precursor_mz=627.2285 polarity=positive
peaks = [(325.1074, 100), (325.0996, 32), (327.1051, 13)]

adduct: [2M+Na]+
neutral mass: 302.1201
formula: C15H18N4OS
instrument: Bruker timsTOF Pro 2
collision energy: 40 eV
ccs: 234.2
